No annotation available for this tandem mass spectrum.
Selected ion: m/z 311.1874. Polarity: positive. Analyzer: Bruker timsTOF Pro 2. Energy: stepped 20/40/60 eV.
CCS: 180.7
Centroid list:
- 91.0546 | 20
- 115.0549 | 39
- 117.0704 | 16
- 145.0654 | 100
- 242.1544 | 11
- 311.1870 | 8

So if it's [M+H]+, the molecule itself is 311.1874 - 1.0073 = 310.1801 Da.
A 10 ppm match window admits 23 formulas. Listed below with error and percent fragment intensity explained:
C15H23FN4O2 -1.2 ppm, 100%
C18H22N4O +2.5 ppm, 100%
C11H19FN10 +7.4 ppm, 100%
Fragment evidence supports C18H22N4O and C11H19FN10 equally; accepted formula C18H22N4O at +2.5 ppm with RDBE 10.
The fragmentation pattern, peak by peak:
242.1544 C16H20NO+, loss of C2H3N3
145.0654 C10H9O+, loss of C8H14N4
117.0704 C9H9+, loss of C9H14N4O
115.0549 C9H7+, loss of C9H16N4O
91.0546 C7H7+, loss of C11H16N4O; benzyl/tropylium
Verdict: O=C(c1cccc(C2CC2)c1)N1CCC(Cn2cnnc2)CC1 (formula C18H22N4O).
